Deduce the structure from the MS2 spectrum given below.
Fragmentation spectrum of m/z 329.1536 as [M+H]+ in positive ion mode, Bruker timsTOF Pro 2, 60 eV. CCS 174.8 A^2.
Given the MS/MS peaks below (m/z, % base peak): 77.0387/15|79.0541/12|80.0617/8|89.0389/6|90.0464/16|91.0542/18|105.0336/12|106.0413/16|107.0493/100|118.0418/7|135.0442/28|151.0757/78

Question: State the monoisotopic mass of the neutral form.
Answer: 328.1457
Question: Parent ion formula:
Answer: C15H25N2O4S+
Question: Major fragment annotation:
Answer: 151.0757 C9H11O2+; 135.0442 C8H7O2+; 107.0493 C7H7O+; 106.0413 C7H6O+; 91.0542 C7H7+; 90.0464 C7H6+; 79.0541 C6H7+; 77.0387 C6H5+
Question: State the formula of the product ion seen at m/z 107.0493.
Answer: C7H7O+
Question: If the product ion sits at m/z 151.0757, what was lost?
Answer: C6H14N2O2S
Question: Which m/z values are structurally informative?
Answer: 107.0493 = hydroxybenzyl, 91.0542 = benzyl/tropylium, 77.0387 = phenyl
Question: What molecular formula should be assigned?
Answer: C15H24N2O4S
Question: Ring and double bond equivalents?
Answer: 5
Question: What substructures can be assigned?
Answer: methoxy; tertiary amine; sulfonamide; benzene ring; piperidine
Question: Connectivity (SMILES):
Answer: O(C)c1ccc(CN2CCCC(S(=O)(=O)NC)C2)cc1OC
Question: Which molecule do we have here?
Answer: 1-[(3,4-dimethoxyphenyl)methyl]-N-methylpiperidine-3-sulfonamide
